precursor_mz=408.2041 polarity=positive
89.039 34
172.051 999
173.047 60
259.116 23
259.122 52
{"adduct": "[M+H]+", "formula": "C22H25N5O3", "groups": "amide; methoxy; benzene ring", "smiles": "COCCN(CC(=O)Nc1cccc(C)c1C)C(=O)c1cnn(-c2ccccc2)n1", "instrument": "Bruker timsTOF Pro 2", "collision_energy": "40 eV", "ccs": "288.6"}
